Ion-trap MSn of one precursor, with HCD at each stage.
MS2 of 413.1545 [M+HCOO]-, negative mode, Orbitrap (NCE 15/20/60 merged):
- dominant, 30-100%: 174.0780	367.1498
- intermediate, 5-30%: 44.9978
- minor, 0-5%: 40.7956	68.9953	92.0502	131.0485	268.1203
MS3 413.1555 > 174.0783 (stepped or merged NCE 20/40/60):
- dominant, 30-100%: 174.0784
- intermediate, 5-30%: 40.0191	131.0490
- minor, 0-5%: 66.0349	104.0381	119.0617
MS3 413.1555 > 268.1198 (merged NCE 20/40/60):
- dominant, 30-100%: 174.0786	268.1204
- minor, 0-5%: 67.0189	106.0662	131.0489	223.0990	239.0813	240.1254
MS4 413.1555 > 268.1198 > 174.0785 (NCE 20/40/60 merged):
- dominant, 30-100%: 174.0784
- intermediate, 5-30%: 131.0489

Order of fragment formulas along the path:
C17H20F3N6O3- -(C9H12F3NO3)-> C8H8N5-
C17H20F3N6O3- -(C3H6F3NO2)-> C14H14N5O- -(C6H6O)-> C8H8N5-
Which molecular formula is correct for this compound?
C16H19F3N6O
Structure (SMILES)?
n1ccc(-c2ccc(N3CCC(C(=O)NCC(F)(F)F)CC3)nn2)n1C
